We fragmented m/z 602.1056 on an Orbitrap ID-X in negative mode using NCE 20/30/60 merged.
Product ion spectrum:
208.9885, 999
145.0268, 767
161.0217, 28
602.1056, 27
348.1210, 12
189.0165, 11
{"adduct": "[M-H]-", "formula": "C27H23F6NO6S", "smiles": "CC(C)(CC1CN(S(=O)(=O)c2cccc(C(F)(F)F)c2)c2cc(-c3cc(F)cc(OC(F)F)c3)ccc2O1)C(=O)O", "name": "Cintirorgon"}
